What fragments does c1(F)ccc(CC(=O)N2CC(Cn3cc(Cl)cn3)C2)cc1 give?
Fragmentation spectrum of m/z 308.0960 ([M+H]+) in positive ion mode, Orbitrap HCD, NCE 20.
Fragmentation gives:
109.045/2,155.037/6,172.063/2,173.047/27,206.097/19,308.096/100.
